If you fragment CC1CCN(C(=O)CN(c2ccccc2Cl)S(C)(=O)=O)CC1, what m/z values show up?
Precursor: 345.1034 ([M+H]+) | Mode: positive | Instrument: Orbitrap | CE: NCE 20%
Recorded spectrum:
111.104 (2, C7H13N+), 139.099 (11, C8H13NO+), 140.026 (28, C7H7ClN+), 206.084 (2), 230.141 (39, C14H18N2O+), 231.149 (11, C14H19N2O+), 266.118 (100, C14H19ClN2O+), 267.126 (2, C14H20ClN2O+), 345.103 (42, C15H22ClN2O3S+)
